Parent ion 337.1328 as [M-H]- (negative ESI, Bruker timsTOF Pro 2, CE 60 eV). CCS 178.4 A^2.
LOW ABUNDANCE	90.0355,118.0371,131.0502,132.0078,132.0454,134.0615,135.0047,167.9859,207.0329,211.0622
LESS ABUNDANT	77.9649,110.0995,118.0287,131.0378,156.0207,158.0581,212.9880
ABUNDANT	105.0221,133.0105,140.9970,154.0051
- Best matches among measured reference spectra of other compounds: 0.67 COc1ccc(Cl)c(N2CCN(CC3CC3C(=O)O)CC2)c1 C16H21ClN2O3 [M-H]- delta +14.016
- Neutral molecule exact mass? 338.1397
- Formula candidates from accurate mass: C17H23ClN2O3 (+1.1 ppm), C10H20ClFN8O2 (+5.6 ppm), C12H20F6N2O2 (-8.3 ppm); 52 CHNOPSFCl formulas within 10 ppm
- Which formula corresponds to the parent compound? C17H23ClN2O3
- Major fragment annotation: 156.0207 C7H7ClNO-; 154.0051 C7H5ClNO-; 132.0454 C8H6NO-; 118.0287 C7H4NO-; 110.0995 C7H12N-
- Elucidated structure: COc1ccc(Cl)c(N2CCN(CC3(CC(=O)O)CC3)CC2)c1
